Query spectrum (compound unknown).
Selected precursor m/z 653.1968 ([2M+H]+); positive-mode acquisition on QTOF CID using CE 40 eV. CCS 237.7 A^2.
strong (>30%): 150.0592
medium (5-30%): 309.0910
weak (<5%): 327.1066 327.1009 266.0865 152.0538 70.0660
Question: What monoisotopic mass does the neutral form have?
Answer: 326.0936
Question: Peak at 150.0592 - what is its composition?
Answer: C5H12NO2S+
Question: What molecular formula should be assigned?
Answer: C14H18N2O5S
Question: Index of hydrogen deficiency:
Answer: 7
Question: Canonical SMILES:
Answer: CN(C(=O)NCc1cccc(C(=O)O)c1)C1CCS(=O)(=O)C1
Question: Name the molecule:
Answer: 3-({[(1,1-dioxo-1lambda6-thiolan-3-yl)(methyl)carbamoyl]amino}methyl)benzoic acid
